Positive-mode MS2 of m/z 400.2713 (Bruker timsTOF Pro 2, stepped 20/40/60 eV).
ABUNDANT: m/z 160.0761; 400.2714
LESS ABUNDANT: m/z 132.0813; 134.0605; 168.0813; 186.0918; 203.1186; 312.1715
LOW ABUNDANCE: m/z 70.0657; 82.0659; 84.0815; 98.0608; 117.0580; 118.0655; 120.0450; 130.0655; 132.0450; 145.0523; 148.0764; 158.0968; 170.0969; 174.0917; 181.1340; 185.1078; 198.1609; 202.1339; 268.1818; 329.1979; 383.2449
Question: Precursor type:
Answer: [M+H]+
Question: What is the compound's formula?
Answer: C22H33N5O2
Question: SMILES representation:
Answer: NC1CCN(c2ccccc2C(=O)NC2CCCN(C(=O)N3CCCC3)C2)CC1
